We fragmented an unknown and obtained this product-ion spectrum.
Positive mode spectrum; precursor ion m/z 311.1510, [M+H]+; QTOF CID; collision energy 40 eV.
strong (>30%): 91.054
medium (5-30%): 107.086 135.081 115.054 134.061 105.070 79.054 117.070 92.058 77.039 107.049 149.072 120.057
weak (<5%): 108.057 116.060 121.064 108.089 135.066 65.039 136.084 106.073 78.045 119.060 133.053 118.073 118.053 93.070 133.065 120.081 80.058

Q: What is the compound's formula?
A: C17H18N4O2
Q: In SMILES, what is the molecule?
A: COc1cccc(-c2nnn(CCOc3ccc(C)cc3)n2)c1
